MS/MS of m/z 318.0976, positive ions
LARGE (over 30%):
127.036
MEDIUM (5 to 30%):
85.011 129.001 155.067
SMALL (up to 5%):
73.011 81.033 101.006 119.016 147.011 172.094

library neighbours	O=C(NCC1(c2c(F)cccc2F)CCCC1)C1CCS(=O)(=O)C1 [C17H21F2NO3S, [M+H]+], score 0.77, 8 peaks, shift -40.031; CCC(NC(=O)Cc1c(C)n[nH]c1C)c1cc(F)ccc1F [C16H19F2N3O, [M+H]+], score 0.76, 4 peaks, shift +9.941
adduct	[M+H]+
neutral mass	317.0897
formula	C14H17F2NO3S
precursor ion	C14H18F2NO3S+
fragments	155.067 C9H9F2+; 147.011 C5H7O3S+; 129.001 C5H5O2S+; 127.036 C7H5F2+
smiles	CC(CNC(=O)C1CCS(=O)(=O)C1)c1ccc(F)cc1F
instrument	Bruker timsTOF Pro 2
collision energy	40 eV
ccs	168.1
